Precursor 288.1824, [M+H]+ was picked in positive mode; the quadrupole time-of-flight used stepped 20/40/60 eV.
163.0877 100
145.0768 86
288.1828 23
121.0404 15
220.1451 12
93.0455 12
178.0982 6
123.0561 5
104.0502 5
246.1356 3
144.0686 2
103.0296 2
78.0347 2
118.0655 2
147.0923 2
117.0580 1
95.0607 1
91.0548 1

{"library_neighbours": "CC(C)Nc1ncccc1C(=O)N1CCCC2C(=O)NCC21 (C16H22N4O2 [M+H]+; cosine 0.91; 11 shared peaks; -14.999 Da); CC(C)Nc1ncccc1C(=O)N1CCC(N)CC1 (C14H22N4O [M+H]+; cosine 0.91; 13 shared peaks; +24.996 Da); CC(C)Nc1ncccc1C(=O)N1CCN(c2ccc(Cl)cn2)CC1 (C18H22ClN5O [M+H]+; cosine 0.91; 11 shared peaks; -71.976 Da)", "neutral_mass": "287.1746", "formula": "C15H21N5O", "fragments": "220.1451 C12H18N3O+; 163.0877 C9H11N2O+; 145.0768 C9H9N2+; 121.0404 C6H5N2O+; 93.0455 C5H5N2+", "smiles": "CC(C)Nc1ncccc1C(=O)N(C)CCn1cccn1"}
